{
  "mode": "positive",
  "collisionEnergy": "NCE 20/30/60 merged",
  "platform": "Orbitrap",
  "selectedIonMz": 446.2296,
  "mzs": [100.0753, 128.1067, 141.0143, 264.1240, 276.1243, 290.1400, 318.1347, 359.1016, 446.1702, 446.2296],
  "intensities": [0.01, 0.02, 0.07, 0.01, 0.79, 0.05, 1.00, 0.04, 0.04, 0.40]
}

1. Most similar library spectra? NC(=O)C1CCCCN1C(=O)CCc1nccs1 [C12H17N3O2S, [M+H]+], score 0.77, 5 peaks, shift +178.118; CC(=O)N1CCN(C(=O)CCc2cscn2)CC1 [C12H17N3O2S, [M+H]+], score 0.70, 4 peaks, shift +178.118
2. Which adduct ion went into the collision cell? [M+H]+
3. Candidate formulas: C16H28F5N7O2 (-0.3 ppm), C24H27N7O2 (-0.7 ppm), C26H30F3NO2 (-1.2 ppm), C22H32N5O3P (-4.4 ppm); 61 CHNOPSFCl formulas within 5 ppm
4. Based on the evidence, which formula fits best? C24H27N7O2
5. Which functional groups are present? amide, benzene ring, piperidine, pyrazole
6. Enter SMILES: Cc1ccc(C)c(-c2cc3c4nnc(CCC(=O)N5CCC(C(N)=O)CC5)n4ccn3n2)c1
